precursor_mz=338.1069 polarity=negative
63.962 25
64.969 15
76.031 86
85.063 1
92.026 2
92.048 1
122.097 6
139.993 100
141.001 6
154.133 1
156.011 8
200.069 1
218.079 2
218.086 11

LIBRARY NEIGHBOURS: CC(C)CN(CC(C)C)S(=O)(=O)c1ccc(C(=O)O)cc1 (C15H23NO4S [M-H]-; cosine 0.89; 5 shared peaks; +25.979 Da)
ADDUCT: [M-H]-
FORMULA: C16H21NO5S
PRECURSOR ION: C16H20NO5S-
FRAGMENTS: 218.086 C9H16NO3S-, 139.993 C6H4O2S-, 76.031 C6H4-, 64.969 HO2S-, 63.962 O2S-
SMILES: O=C(O)c1ccc(S(=O)(=O)NC(C2CC2)C2CCCCO2)cc1
INSTRUMENT: Bruker timsTOF Pro 2
COLLISION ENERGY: 60 eV
CCS: 192.2
